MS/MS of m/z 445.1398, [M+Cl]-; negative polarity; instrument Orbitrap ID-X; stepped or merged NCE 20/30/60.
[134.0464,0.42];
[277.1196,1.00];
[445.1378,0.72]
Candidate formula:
C20H22N6O4
Top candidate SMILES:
c1(CCNc2ncnc3c2ncn3C2OC(CO)C(O)C2O)c[nH]c2ccccc12
Which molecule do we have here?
A2AR-agonist-1
